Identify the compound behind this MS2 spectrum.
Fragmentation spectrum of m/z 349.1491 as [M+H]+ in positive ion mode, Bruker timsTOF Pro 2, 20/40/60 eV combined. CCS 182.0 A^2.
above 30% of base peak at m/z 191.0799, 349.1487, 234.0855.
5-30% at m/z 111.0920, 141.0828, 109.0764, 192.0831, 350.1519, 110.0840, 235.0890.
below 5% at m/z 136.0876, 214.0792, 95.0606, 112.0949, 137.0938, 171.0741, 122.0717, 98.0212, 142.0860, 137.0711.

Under [M+H]+, neutral M equals 349.1491 - 1.0073 = 348.1418 Da.
Mass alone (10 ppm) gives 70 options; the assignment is C14H19F3N4O3, error +2.6 ppm, RDBE 6.
Subformula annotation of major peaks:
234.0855 C9H11F3N3O+, loss of C5H9NO2
191.0799 C8H10F3N2+, loss of C6H10N2O3
111.0920 C6H11N2+, loss of C8H9F3N2O3
110.0840 C6H10N2+, loss of C8H10F3N2O3
109.0764 C6H9N2+, loss of C8H11F3N2O3
Pretty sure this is Cc1nn(C)c(C)c1C(NC(=O)NC1CC(C(=O)O)C1)C(F)(F)F - formula checks out as C14H19F3N4O3.
WARNING: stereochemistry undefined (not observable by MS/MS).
